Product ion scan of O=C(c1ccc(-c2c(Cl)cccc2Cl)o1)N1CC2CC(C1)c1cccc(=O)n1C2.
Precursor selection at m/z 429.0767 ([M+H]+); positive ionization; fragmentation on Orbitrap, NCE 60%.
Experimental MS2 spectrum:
strong (>30%): 160.076 182.976 238.966
medium (5-30%): 146.060 174.092 189.102 217.097
weak (<5%): 132.045
